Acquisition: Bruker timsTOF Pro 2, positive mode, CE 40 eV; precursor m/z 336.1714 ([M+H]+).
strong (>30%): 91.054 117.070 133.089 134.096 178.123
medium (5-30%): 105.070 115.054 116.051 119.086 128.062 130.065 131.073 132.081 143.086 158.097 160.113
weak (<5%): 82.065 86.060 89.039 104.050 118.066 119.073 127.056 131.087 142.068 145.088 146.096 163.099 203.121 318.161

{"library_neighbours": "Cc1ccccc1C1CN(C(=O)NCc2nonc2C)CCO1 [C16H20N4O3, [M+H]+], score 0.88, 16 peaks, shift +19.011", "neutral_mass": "335.1634", "formula": "C20H21N3O2", "smiles": "c1(C2(C)CN(C(=O)NCc3cccc(C#N)c3)CCO2)ccccc1"}
